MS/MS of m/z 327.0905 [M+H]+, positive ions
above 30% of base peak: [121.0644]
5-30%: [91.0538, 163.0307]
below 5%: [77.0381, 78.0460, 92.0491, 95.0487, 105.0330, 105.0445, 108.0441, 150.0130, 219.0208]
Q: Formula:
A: C16H14N4O2S
Q: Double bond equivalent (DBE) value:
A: 12
Q: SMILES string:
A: COc1ccc(Cc2nn3c(-c4ccoc4C)nnc3s2)cc1
Q: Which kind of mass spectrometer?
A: Orbitrap ID-X
Q: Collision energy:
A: NCE 60
